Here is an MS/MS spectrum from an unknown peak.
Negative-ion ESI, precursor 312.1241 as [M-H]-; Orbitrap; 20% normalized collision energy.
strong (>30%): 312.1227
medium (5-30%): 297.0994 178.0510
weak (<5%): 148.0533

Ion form [M-H]-; neutral M computed as 312.1241 + 1.0073 = 313.1314.
Against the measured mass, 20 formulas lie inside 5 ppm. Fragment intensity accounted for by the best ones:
C18H19NO4 -0.1 ppm, 100%
C8H17F2N7O4 +1.2 ppm, 100%
C13H20ClN5O2 +2.6 ppm, 100%
C12H20N5O3P +3.2 ppm, 100%
Tie-break: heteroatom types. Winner C18H19NO4 (-0.1 ppm, RDBE 10); runner-up C8H17F2N7O4 needs more element kinds.
The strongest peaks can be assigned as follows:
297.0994 C17H15NO4-, loss of a methyl radical (CH3)
178.0510 C9H8NO3-, loss of C9H10O
Likely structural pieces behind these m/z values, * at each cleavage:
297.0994 *Oc1cc(C=CC(=O)NCCc2ccc(O)cc2)ccc1O
178.0510 *NC(=O)C=Cc1ccc(O)c(O*)c1
Assign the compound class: Methoxyphenols
Spectrum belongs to N-trans-Feruloyltyramine (C18H19NO4); structure given as COc1cc(C=CC(=O)NCCc2ccc(O)cc2)ccc1O.
